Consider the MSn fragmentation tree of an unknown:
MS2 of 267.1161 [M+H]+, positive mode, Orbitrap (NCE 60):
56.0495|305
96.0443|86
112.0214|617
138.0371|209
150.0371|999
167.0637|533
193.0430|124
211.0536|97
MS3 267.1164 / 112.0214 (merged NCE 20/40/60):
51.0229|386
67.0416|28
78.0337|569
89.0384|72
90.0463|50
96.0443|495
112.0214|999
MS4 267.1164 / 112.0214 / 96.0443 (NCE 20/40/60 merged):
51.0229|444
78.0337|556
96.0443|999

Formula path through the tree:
C13H19N2O2S+, minus C8H13NO2 gives C5H6NS+
- Elemental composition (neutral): C13H18N2O2S
- What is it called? TERT-BUTYL 3-(PYRIDIN-2-YLTHIO)AZETIDINE-1-CARBOXYLATE
- Deduced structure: CC(C)(C)OC(=O)N1CC(Sc2ccccn2)C1
